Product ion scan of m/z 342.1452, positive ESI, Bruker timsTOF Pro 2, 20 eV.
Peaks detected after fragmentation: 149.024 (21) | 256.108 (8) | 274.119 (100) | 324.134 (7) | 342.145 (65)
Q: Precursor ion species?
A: [M+H]+
Q: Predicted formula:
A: C18H19N3O4
Q: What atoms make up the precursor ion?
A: C18H20N3O4+
Q: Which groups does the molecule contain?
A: carboxylic acid, amide, benzene ring, piperidine
Q: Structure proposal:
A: O=C(O)c1cccc(C(=O)N2CCCC(c3noc(C4CC4)n3)C2)c1
Q: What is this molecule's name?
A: 3-[3-(5-cyclopropyl-1,2,4-oxadiazol-3-yl)piperidine-1-carbonyl]benzoic acid
